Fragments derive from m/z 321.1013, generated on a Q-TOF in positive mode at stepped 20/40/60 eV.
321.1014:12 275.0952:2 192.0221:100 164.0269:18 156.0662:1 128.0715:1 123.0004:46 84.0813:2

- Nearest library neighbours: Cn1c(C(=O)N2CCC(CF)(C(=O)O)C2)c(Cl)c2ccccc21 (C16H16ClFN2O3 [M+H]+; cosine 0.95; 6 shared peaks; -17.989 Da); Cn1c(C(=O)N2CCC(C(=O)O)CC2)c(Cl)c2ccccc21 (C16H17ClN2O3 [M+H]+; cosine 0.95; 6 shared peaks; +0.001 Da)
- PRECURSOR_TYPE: [M+H]+
- Which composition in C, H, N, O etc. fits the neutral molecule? C16H17ClN2O3
- Structure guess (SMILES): Cn1c(C(=O)N2CCC(C)(C(=O)O)C2)c(Cl)c2ccccc21
- Name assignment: 1-(3-chloro-1-methyl-1H-indole-2-carbonyl)-3-methylpyrrolidine-3-carboxylic acid
